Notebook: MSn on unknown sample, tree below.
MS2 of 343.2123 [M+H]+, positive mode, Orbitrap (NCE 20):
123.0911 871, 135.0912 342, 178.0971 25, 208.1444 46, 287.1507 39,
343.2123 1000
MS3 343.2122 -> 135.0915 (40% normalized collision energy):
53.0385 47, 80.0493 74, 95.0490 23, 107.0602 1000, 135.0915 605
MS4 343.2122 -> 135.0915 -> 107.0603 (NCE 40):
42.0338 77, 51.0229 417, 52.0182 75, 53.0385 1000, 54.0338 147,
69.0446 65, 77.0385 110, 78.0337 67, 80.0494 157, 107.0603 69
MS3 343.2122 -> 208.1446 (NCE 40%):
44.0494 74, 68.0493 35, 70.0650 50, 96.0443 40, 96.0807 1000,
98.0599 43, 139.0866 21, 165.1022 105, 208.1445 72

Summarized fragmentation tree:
C19H27N4O2+ -(C11H16N2O2)-> C8H11N2+ -(C2H4)-> C6H7N2+
formula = C19H26N4O2
smiles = CCCCOc1ccc(NC(=O)NCc2cnn3c2CCCC3)cc1
